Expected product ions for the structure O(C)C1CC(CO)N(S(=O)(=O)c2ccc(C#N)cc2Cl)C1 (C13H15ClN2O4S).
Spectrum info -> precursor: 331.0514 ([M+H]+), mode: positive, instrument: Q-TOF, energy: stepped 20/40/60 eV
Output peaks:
dominant (above 30% of base peak): m/z 113.0840 [C6H11NO+], 135.9954 [C7H3ClN+], 164.0017, 281.0147 [C12H10ClN2O2S+]
intermediate (5-30%): m/z 68.0498 [C4H6N+], 80.0499 [C5H6N+], 82.0662 [C5H8N+], 83.0735 [C5H9N+], 98.0603 [C5H8NO+], 99.0679 [C5H9NO+], 100.0184 [C7H2N+], 128.0708 [C6H10NO2+], 183.9633 [C7H3ClNOS+], 199.9576 [C7H3ClNO2S+], 313.0406 [C13H14ClN2O3S+]
minor (below 5%): m/z 100.0763 [C5H10NO+]
